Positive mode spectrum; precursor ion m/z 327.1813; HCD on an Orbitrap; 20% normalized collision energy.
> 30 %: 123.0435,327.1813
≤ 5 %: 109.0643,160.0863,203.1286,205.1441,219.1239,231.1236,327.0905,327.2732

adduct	[M+H]+
neutral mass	326.1743
formula	C18H22N4O2
precursor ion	C18H23N4O2+
rdbe	10
smiles	Cc1ccnc(N2CC3CN(C(=O)c4cc(C)oc4C)CC3C2)n1
